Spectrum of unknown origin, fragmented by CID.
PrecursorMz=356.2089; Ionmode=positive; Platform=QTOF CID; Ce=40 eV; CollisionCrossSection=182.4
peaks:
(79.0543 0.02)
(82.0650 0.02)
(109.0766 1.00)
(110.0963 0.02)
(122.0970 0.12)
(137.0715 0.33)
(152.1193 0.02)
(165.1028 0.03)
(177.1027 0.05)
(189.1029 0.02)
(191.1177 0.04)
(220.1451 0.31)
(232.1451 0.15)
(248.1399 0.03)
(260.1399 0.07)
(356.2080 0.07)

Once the [M+H]+ adduct is accounted for, M = 356.2089 - 1.0073 = 355.2016 Da.
Accurate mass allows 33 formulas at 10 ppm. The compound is C19H25N5O2 (+2.2 ppm, 10 rings plus double bonds).
Fragment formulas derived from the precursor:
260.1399 C14H18N3O2+, loss of C5H8N2
248.1399 C13H18N3O2+, loss of C6H8N2
232.1451 C13H18N3O+, loss of C6H8N2O
220.1451 C12H18N3O+, loss of C7H8N2O
191.1177 C11H15N2O+, loss of C8H11N3O
177.1027 C10H13N2O+, loss of C9H13N3O
137.0715 C7H9N2O+, loss of C12H17N3O
122.0970 C8H12N+, loss of C11H14N4O2
109.0766 C6H9N2+, loss of C13H17N3O2
Structural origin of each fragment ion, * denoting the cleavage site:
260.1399 *CC(=O)N1CC2CCCC2(c2nnc(C3CC3)o2)C1
248.1399 *C(=O)N1CC2CCCC2(c2nnc(C3CC3)o2)C1
220.1451 *N1CC2CCCC2(c2nnc(C3CC3)o2)C1
177.1027 *C1CCCC1(*)c1nnc(C2CC2)o1
The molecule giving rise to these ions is Cc1cc(C)n(CC(=O)N2CC3CCCC3(c3nnc(C4CC4)o3)C2)n1 (C19H25N5O2).
